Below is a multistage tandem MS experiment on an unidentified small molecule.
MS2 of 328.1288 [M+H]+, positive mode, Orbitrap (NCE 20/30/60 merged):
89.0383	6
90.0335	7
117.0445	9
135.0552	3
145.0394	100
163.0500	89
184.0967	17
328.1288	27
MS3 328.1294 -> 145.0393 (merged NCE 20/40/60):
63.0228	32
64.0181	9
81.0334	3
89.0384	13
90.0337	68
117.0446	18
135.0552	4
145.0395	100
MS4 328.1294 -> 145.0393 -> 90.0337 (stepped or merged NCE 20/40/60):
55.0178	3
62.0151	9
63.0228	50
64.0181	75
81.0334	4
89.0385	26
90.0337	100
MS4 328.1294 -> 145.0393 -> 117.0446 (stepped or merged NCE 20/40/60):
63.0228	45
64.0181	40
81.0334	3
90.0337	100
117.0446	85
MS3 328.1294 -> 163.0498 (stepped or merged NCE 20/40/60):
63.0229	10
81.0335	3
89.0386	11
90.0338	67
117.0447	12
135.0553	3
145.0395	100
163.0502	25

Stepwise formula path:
C17H18N3O4+ -(C9H13NO3)-> C8H5N2O+ -(C2HNO)-> C6H4N+
C17H18N3O4+ -(C9H13NO3)-> C8H5N2O+ -(CO)-> C7H5N2+
FORMULA: C17H17N3O4
SMILES: COc1cc(NC(=O)c2n[nH]c3ccccc23)cc(OC)c1OC
